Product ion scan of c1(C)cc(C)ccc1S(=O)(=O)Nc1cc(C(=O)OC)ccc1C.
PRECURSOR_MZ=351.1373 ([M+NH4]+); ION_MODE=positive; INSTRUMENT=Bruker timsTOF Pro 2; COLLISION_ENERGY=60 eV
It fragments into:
    91.053(24)
    93.057(19)
    104.050(48)
    105.058(49)
    105.070(49)
    106.066(27)
    134.060(100)
    165.074(28)
